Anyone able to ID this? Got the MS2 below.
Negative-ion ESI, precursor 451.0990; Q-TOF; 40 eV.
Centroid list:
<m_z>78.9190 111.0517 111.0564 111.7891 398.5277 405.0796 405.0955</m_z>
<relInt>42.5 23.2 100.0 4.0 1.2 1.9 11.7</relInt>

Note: [M+HCOO]- assumed; M = 451.0990 - 44.9982 = 406.1008 Da.
Elemental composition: C18H23BrN4O2, +0.9 ppm, RDBE 9.
Product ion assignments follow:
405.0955 C18H22BrN4O2-, loss of formic acid from the adduct (CH2O2)
111.0564 C5H7N2O-, loss of C14H17BrN2O3
78.9190 Br-, loss of C19H24N4O4; bromide
Annotation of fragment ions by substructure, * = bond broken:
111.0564 *c1noc(C(C)C)n1
Pretty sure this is CC(C)c1nc(C2(NC(=O)NCc3ccc(Br)cc3)CCCC2)no1 - formula checks out as C18H23BrN4O2.
